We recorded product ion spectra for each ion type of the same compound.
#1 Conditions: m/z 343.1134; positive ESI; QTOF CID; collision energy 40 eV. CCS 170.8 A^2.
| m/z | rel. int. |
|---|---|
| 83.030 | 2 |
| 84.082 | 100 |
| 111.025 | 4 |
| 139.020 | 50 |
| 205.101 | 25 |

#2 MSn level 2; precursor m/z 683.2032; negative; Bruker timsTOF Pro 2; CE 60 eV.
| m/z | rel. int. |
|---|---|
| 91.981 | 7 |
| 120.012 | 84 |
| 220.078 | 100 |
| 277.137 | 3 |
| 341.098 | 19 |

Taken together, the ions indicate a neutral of 342.1061 from 343.1134 as [M+H]+, 342.1052 from 683.2032 as [2M-H]-.
1. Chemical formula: C15H19FN2O4S
2. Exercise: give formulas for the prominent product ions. from the [M+H]+ precursor, 205.101 C8H17N2O2S+, 139.020 C7H4FO2+, 111.025 C6H4FO+, 84.082 C5H10N+
3. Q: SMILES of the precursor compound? O=C(c1cc(F)ccc1O)N1CCCC(N2CCCS2(=O)=O)C1
